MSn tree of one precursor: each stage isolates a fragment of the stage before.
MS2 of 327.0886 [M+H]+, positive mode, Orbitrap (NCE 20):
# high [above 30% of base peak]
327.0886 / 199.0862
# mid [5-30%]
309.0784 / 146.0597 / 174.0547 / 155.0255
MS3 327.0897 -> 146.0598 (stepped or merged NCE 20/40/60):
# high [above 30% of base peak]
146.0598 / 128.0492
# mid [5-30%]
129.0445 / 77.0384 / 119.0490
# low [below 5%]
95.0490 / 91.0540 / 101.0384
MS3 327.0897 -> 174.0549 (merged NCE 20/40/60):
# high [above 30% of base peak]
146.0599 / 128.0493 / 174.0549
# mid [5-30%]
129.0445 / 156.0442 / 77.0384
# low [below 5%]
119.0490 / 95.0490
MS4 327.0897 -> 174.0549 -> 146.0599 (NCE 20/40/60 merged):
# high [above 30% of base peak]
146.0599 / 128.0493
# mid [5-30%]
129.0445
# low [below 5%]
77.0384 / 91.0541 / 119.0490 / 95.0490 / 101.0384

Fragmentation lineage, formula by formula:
C18H16ClN2O2+ -(C9H8ClNO)-> C9H8NO+
MolecularFormula: C18H15ClN2O2
Exam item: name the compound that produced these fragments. N-[2-(4-chlorophenoxy)ethyl]-2-quinolinecarboxamide
Candidate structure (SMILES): O=C(NCCOc1ccc(Cl)cc1)c1ccc2ccccc2n1
